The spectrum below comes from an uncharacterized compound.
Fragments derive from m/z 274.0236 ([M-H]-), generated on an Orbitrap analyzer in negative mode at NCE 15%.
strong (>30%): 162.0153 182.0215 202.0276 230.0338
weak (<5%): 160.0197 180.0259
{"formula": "C10H5F4N3O2", "smiles": "O=C(O)c1nnn(-c2cccc(F)c2)c1C(F)(F)F"}
